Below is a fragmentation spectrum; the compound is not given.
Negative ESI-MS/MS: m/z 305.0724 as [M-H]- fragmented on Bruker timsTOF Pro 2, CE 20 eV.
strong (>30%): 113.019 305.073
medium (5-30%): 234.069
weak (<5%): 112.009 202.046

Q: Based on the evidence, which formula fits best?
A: C13H14N4O3S
Q: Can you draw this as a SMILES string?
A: COc1ncccc1CNC(=O)C(=O)Nc1nc(C)cs1
Q: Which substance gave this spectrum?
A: N'-[(2-methoxypyridin-3-yl)methyl]-N-(4-methyl-1,3-thiazol-2-yl)ethanediamide
